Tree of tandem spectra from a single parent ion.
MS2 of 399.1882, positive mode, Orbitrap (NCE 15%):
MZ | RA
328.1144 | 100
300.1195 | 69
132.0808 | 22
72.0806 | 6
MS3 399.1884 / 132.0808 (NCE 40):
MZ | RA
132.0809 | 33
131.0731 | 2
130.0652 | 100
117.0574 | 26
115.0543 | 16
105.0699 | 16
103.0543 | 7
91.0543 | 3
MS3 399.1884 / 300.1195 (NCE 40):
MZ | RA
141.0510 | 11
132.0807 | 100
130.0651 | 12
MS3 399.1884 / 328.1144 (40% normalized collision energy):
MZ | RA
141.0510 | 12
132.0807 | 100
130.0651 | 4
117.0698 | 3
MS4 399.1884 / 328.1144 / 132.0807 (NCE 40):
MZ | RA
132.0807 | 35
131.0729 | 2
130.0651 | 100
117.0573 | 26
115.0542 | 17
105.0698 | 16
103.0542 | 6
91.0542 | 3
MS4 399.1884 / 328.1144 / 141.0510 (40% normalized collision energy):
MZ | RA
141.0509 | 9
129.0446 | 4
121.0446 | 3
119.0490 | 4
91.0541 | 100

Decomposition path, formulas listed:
C23H25F2N2O2+, minus C14H15F2NO2 gives C9H10N+
C23H25F2N2O2+, minus C5H9NO gives C18H16F2NO+
C23H25F2N2O2+, minus C4H9N gives C19H16F2NO2+, minus C10H6F2O2 gives C9H10N+
C23H25F2N2O2+, minus C4H9N gives C19H16F2NO2+, minus C11H9NO2 gives C8H7F2+
- Which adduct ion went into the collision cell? [M+H]+
- Write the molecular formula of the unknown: C23H24F2N2O2
- In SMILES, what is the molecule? O=C(C1Cc2ccccc2CN1C(=O)Cc1ccc(C(F)F)cc1)N1CCCC1
